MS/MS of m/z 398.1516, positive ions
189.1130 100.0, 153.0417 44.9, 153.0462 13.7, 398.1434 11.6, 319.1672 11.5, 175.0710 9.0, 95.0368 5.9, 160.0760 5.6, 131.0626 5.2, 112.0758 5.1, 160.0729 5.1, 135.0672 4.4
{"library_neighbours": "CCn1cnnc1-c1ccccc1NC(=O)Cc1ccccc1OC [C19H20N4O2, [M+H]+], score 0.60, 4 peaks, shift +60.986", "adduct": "[M+Na]+", "neutral_mass": "375.1617", "candidate_formulas": "C13H31Cl2N5OS (-0.7 ppm), C19H25N3O3S (+1.9 ppm), C22H21F4N (+3.6 ppm), C16H26ClF4NO2 (+9.5 ppm); 82 CHNOPSFCl formulas within 10 ppm", "formula": "C19H25N3O3S", "fragments": "319.1672 C18H22N3NaO+; 189.1130 C10H16NNaO+; 153.0417 C8H6N2Na+; 112.0758 C6H10NO+; 95.0368 C5H5NO+", "smiles": "c1cc(C#N)cc(N(CC(=O)NC(C)C2CC3CCC2C3)S(C)(=O)=O)c1", "instrument": "Bruker timsTOF Pro 2", "collision_energy": "40 eV", "ccs": "199.9"}
